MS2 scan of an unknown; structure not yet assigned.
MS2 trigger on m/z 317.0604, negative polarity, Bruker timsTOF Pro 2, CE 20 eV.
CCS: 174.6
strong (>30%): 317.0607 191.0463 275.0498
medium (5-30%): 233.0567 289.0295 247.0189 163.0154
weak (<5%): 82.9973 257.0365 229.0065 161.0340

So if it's [M-H]-, the molecule itself is 317.0604 + 1.0073 = 318.0677 Da.
Formula: C15H14N2O4S, +0.8 ppm, RDBE 10 (one of 80 candidates at 10 ppm).
MS2 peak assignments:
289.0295 C13H9N2O4S-, loss of ethylene (C2H4)
275.0498 C13H11N2O3S-, loss of ketene (C2H2O)
247.0189 C11H7N2O3S-, loss of C4H6O
233.0567 C11H9N2O4-, loss of C4H4S
191.0463 C9H7N2O3-, loss of C6H6OS
What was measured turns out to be CC(=O)Nc1cc2c(cc1NC(=O)c1cccs1)OCCO2, i.e. C15H14N2O4S.
Similar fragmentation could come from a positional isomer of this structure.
